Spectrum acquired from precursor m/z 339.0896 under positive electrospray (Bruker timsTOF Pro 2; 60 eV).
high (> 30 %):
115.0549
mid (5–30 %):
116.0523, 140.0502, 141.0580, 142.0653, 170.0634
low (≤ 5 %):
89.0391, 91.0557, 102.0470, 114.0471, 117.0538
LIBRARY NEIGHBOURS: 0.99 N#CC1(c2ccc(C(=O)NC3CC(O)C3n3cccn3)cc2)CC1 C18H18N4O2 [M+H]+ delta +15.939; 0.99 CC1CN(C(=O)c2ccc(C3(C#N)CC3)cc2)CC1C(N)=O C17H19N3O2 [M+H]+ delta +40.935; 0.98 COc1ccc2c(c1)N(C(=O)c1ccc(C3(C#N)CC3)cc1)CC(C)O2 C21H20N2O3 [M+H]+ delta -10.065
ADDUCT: [M+H]+
NEUTRAL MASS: 338.0822
CANDIDATE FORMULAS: C19H15ClN2O2 (+0.3 ppm), C10H11FN10OS (+0.4 ppm), C13H23Cl2F3S (-7.8 ppm), C15H11ClN8 (+8.3 ppm); 101 CHNOPSFCl formulas within 10 ppm
FORMULA: C19H15ClN2O2
FRAGMENTS: 141.0580 C10H7N+, 140.0502 C10H6N+, 115.0549 C9H7+
GROUPS: amide; nitrile; benzene ring; aryl chloride
SMILES: N#CC1(c2ccc(C(=O)N3CCOc4ccc(Cl)cc43)cc2)CC1
